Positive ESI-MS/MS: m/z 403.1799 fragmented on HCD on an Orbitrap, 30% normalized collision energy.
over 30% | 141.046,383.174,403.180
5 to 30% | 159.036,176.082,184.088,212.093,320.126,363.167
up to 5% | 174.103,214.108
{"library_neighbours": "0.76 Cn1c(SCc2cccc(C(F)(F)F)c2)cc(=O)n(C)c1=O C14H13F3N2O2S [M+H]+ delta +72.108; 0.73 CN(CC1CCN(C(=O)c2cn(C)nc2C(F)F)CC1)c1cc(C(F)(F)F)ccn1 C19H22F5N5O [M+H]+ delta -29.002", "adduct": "[M+H]+", "formula": "C18H20F2N8O", "fragments": "383.174 C18H20FN8O+, 363.167 C18H19N8O+, 141.046 C6H6FN2O+", "groups": "amide; pyrrolidine; imidazole; pyrazole; pyrimidine", "smiles": "c12ncnc(N3CC4CN(C(=O)c5cn(C)nc5C(F)F)CC4C3)c1ncn2C"}
